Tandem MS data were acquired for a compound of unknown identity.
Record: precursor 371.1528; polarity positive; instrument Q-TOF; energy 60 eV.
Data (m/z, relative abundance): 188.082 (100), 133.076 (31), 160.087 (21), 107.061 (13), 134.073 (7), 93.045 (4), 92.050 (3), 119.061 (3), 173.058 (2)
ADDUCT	[M+H]+
NEUTRAL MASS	370.1441
PRECURSOR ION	C19H20FN4O3+
FRAGMENTS	188.082 C10H10N3O+; 160.087 C9H10N3+
FORMULA	C19H19FN4O3
RDBE	12
GROUPS	carboxylic acid, amide, benzene ring, pyrazole, pyrimidine, aryl fluoride
SMILES	Cc1cc(C)n2nc(C)c(C(=O)NCC(C(=O)O)c3ccc(F)cc3)c2n1
